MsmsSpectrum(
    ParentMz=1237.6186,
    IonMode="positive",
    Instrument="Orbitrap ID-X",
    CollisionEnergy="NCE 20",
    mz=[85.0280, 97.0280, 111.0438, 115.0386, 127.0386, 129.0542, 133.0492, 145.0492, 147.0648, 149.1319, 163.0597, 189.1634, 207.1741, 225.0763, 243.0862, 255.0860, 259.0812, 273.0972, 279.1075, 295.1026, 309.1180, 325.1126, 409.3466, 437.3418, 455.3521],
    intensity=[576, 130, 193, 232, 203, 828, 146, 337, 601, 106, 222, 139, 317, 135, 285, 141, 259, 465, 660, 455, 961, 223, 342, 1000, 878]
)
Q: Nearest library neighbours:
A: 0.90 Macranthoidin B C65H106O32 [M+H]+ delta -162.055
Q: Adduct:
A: [M+H]+
Q: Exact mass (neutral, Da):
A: 1236.6139
Q: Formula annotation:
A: C59H96O27
Q: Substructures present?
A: ester; alcohol; glycoside
Q: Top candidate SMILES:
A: CC1OC(OCC2OC(OCC3OC(OC(=O)C45CCC(C)(C)CC4C4=CCC6C7(C)CCC(OC8OCC(O)C(O)C8OC8OC(CO)C(O)C(O)C8O)C(C)(CO)C7CCC6(C)C4(C)CC5)C(O)C(O)C3O)C(O)C(O)C2O)C(O)C(O)C1O
Q: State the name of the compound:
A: Cauloside F
Q: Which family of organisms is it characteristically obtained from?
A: Ranunculaceae
